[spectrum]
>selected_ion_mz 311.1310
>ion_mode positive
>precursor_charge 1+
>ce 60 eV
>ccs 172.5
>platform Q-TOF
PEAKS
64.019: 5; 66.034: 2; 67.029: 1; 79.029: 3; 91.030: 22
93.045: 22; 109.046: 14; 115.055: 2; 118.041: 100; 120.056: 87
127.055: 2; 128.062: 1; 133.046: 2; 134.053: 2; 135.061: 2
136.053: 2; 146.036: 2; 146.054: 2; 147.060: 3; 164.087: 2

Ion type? [M+H]+
Determine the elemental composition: C17H15FN4O
Major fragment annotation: 147.060 C10H8F+, 109.046 C7H6F+, 64.019 C4H2N+
Moieties: amide; benzene ring; pyrrolidine; imidazole; aryl fluoride
Name: 3-(2-fluorophenyl)-1-{imidazo[1,2-a]pyrazine-8-carbonyl}pyrrolidine
Translate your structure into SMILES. O=C(c1nccn2ccnc12)N1CCC(c2ccccc2F)C1
